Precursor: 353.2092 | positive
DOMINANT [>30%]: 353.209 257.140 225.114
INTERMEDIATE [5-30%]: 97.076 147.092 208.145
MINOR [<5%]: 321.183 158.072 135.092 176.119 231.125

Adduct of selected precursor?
[M+H]+
What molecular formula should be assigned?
C19H24N6O
Fragment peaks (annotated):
257.140 C14H17N4O+; 225.114 C13H13N4+; 208.145 C11H18N3O+; 147.092 C9H11N2+; 97.076 C5H9N2+
What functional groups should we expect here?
methoxy, tertiary amine, benzene ring, pyrrolidine, imidazole
Structure, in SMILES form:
COC1CC(c2nc(C)c(C)[nH]2)N(Cc2ncnn2-c2ccccc2)C1
Instrument:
Bruker timsTOF Pro 2
Energy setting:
20 eV
CCS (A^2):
185.9
